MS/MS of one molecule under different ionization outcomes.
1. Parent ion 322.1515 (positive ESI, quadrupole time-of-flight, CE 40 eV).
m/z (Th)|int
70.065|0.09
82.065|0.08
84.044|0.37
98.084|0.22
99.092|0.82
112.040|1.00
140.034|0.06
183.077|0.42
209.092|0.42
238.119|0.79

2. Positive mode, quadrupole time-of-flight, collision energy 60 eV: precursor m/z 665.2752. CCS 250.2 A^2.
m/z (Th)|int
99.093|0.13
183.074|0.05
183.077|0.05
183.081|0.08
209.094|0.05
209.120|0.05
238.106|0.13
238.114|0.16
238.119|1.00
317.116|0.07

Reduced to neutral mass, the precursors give 321.1442 from 322.1515 as [M+H]+; 321.1430 from 665.2752 as [2M+Na]+.
Q: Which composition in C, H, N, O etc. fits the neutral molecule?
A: C14H19N5O4
Q: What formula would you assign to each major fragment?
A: from the [2M+Na]+ precursor, 183.077 C8H11N2O3+, 99.093 C5H11N2+
Q: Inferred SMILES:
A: C(C(=O)N1CCN(Cc2noc(C)n2)CC1)N1C(=O)CCC1=O
